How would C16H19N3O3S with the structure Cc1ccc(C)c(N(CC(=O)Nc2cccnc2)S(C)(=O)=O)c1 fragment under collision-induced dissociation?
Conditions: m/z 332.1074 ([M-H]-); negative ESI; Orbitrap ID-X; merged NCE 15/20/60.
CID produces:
strong (>30%): 93.045 254.128
medium (5-30%): 63.962 78.985 130.065 238.053 332.105
weak (<5%): 60.975
